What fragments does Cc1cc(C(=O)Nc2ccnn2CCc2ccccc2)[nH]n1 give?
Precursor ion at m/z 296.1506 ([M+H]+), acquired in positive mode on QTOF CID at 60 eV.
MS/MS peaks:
strong (>30%): 77.0395 [C6H5+] 79.0551 [C6H7+] 103.0549 [C8H7+] 105.0705 [C8H9+] 109.0403 [C5H5N2O+]
weak (<5%): 84.0560 [C3H6N3+] 174.0778 [C8H8N5+]
Collision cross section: 170.5
